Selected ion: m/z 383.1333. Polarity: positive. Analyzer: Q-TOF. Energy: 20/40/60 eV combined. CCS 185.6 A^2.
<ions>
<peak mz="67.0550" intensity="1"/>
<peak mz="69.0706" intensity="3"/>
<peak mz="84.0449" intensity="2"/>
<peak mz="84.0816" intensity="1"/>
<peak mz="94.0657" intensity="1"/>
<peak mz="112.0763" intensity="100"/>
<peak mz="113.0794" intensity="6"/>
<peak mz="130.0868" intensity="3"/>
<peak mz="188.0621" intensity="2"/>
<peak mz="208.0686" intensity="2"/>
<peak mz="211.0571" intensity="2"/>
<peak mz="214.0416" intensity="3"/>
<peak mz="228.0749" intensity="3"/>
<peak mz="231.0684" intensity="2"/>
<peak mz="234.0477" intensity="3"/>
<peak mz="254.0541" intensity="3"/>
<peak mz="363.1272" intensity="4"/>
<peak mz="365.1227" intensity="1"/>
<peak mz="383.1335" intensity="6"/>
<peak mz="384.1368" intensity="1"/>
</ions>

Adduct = [M+H]+
Formula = C17H17F3N4O3
Fragments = 363.1272 C17H17F2N4O3+, 228.0749 C10H9F3N3+, 112.0763 C6H10NO+, 69.0706 C5H9+
Rdbe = 10
Smiles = O=C(Nc1cnn(-c2ccccc2)c1C(F)(F)F)NC1CCC(C(=O)O)C1
